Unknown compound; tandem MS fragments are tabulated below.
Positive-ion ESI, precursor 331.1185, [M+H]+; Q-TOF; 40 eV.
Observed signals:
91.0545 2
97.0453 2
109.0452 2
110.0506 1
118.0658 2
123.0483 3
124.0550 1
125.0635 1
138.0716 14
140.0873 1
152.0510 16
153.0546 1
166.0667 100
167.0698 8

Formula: C14H14F4N4O
Groups: amide; aniline nitrogen; benzene ring; pyrazole; trifluoromethyl; aryl fluoride
Smiles: CN(C)c1ccc(C(=O)Nc2cnn(CC(F)(F)F)c2)cc1F
